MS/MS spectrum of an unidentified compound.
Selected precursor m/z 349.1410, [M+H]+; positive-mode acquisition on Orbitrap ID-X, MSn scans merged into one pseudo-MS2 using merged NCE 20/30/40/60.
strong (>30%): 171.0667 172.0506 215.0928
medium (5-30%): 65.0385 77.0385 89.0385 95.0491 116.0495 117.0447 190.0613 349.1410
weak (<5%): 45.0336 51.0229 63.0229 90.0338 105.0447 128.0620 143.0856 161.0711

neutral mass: 348.1335
diagnostic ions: 77.0385 = phenyl
formula: C18H16N6O2
smiles: c1ccc(-n2ncc(C(=O)NCCn3cc(-c4ccco4)cn3)n2)cc1
